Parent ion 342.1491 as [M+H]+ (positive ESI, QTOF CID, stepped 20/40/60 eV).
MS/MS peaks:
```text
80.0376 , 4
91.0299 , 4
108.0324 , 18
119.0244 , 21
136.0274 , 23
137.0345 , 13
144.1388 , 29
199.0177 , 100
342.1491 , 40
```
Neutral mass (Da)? 341.1409. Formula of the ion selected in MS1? C15H24N3O4S+. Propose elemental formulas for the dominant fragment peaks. 144.1388 C8H18NO+, 119.0244 C6H3N2O+, 108.0324 C5H4N2O+, 91.0299 C5H3N2+, 80.0376 C4H4N2+. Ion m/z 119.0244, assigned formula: C6H3N2O+. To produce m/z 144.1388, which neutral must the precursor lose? C7H6N2O3S. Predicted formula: C15H23N3O4S. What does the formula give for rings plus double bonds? 6. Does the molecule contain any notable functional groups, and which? urea; pyridine. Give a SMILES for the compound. CC(C)C1CN(C(=O)Nc2ccc(S(C)(=O)=O)nc2)CCCO1.
